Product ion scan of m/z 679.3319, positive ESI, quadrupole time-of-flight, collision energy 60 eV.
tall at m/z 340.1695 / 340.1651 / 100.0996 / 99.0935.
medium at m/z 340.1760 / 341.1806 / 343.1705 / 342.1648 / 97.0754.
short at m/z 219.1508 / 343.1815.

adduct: [2M+H]+
formula: C16H25N3O3S
precursor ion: C32H51N6O6S2+
name: 2,2-dimethyl-N-{3-[(4-methylpiperazin-1-yl)sulfonyl]phenyl}propanamide
smiles: c1(S(=O)(=O)N2CCN(C)CC2)cccc(NC(=O)C(C)(C)C)c1
